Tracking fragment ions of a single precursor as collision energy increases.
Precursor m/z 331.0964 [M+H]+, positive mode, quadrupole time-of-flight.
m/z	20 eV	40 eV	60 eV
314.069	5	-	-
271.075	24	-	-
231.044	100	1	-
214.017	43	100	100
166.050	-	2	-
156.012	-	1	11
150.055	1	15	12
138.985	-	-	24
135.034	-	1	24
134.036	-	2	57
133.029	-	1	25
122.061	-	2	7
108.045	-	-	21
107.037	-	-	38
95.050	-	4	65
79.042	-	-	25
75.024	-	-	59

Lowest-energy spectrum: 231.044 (C8H11N2O4S+) on top. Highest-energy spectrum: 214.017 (C8H8NO4S+) on top.
What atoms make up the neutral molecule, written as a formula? C13H18N2O6S
Any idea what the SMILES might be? COc1ccc(S(=O)(=O)NC(C)(C)CC(=O)O)cc1C(N)=O
